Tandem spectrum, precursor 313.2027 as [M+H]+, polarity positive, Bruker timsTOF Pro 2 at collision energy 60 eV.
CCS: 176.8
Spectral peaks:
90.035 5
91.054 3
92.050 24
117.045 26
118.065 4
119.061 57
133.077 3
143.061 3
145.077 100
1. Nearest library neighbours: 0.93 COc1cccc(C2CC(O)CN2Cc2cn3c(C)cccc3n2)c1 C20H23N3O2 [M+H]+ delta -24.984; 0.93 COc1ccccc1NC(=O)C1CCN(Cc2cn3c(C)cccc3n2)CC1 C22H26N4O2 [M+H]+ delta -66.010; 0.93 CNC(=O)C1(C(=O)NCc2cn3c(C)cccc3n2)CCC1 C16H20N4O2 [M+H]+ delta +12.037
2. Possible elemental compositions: C18H24N4O (+1.3 ppm), C16H29N2O2P (-4.0 ppm), C17H29ClN2O (-4.5 ppm); 21 CHNOPSFCl formulas within 10 ppm
3. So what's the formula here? C18H24N4O
4. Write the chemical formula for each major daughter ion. 145.077 C9H9N2+, 119.061 C7H7N2+, 117.045 C7H5N2+
5. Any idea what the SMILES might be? C1CN(Cc2cn3c(C)cccc3n2)CCC1C(=O)NC1CC1
